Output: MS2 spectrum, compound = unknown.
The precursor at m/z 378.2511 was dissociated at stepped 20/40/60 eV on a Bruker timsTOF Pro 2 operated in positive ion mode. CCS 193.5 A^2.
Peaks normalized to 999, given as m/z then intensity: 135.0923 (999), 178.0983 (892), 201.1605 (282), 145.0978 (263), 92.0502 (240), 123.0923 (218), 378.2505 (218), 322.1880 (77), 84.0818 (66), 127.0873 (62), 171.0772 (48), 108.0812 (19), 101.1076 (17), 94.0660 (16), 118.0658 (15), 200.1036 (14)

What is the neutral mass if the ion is [M+H]+? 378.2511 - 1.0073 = 377.2438 Da.
Formula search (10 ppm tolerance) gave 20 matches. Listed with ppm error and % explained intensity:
C19H31N5O3 +3.0 ppm, 100%
C17H28FN9 -3.6 ppm, 81%
C19H31F4N3 -4.2 ppm, 79%
C24H31N3O -7.7 ppm, 79%
A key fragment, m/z 201.1605, matches C10H21N2O2+ derived from C19H31N5O3 and has no counterpart in C17H28FN9.
best_formula=C19H31N5O3 ppm_error=+3.0 rdbe=7
Formulas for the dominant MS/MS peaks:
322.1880 C15H24N5O3+, loss of butene (C4H8)
201.1605 C10H21N2O2+, loss of C9H11N3O
178.0983 C9H12N3O+, loss of C10H20N2O2
145.0978 C6H13N2O2+, loss of C13H19N3O
135.0923 C8H11N2+, loss of C11H21N3O3
123.0923 C7H11N2+, loss of C12H21N3O3
92.0502 C6H6N+, loss of C13H26N4O3
Solution: tert-butyl N-[1-({[2-(dimethylamino)pyridin-3-yl]methyl}carbamoyl)piperidin-3-yl]carbamate (C19H31N5O3), SMILES CN(C)c1ncccc1CNC(=O)N1CCCC(NC(=O)OC(C)(C)C)C1.
